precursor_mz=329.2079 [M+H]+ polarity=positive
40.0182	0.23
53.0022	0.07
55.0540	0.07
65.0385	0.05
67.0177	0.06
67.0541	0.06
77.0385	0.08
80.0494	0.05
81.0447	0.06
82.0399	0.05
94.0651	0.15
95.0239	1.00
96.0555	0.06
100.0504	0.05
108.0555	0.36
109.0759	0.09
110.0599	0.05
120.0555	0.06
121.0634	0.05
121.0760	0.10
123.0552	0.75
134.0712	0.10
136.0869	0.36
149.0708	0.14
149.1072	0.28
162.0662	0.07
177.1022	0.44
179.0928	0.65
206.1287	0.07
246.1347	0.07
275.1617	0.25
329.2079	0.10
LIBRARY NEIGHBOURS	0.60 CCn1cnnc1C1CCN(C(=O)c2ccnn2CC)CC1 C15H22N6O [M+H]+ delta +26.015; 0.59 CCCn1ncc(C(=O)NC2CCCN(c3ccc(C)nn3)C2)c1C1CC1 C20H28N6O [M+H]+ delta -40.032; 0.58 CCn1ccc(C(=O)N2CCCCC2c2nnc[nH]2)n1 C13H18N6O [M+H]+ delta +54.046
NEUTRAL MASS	328.2012
FORMULA	C17H24N6O
SMILES	CCn1nccc1C(=O)N1CCCCC1c1nncn1CC1CC1
NAME	2-[4-(CYCLOPROPYLMETHYL)-4H-1,2,4-TRIAZOL-3-YL]-1-(1-ETHYL-1H-PYRAZOLE-5-CARBONYL)PIPERIDINE
INSTRUMENT	Orbitrap ID-X, MSn scans merged into one pseudo-MS2
COLLISION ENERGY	stepped or merged NCE 20/30/40/60
